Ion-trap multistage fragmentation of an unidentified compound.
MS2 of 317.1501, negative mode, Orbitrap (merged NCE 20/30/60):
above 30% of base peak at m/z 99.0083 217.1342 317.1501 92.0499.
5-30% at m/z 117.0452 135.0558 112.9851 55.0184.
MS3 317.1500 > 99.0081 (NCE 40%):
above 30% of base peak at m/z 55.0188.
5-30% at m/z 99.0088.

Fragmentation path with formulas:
C17H21N2O4- -(C13H18N2O)-> C4H3O3-
- What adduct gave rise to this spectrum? [M-H]-
- Elemental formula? C17H22N2O4
- Annotated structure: O=C(O)CCC(=O)Nc1ccccc1C(=O)N1CCCCCC1
